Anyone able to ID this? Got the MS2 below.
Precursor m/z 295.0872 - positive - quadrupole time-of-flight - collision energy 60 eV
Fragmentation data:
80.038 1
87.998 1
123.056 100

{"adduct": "[M+H]+", "formula": "C12H14N4O3S", "groups": "carboxylic acid; amide; pyrazole; thiazole", "smiles": "Cc1nc(CNC(=O)c2cc(C)n(C)n2)sc1C(=O)O"}
